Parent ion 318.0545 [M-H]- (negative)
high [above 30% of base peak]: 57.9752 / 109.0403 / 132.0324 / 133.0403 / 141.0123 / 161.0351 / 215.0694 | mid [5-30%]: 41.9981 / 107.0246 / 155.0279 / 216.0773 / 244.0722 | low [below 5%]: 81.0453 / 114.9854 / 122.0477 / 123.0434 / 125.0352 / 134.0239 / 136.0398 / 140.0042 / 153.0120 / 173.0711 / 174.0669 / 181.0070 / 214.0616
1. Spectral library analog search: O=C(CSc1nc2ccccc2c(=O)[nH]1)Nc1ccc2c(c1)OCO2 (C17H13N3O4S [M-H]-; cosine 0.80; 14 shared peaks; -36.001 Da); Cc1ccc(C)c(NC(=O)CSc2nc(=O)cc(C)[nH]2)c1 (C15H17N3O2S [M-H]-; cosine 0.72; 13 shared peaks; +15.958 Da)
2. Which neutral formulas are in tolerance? C11H17ClF3NO2S (-0.9 ppm), C16H14ClNO4 (+2.0 ppm), C14H16ClF2NOS (+2.7 ppm), C14H13N3O4S (-2.8 ppm); 33 CHNOPSFCl formulas within 5 ppm
3. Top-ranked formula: C14H13N3O4S
4. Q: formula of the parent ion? C14H12N3O4S-
5. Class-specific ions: 41.9981 = cyanate
6. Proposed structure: Cc1cc(=O)nc(SCC(=O)Nc2ccc3c(c2)OCO3)[nH]1
7. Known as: N-(1,3-benzodioxol-5-yl)-2-[(4-hydroxy-6-methyl-2-pyrimidinyl)sulfanyl]acetamide
8. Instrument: Orbitrap ID-X
9. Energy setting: 60% (normalized)
